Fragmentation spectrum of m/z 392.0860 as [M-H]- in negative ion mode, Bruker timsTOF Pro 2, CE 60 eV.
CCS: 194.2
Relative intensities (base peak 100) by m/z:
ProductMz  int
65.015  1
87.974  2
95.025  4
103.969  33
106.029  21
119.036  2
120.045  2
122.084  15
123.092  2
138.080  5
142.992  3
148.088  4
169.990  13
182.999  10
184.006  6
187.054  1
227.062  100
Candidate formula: C16H19N5O3S2
What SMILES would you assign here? COc1cccc(-c2nsc(NS(=O)(=O)c3cn(CC(C)C)cn3)n2)c1
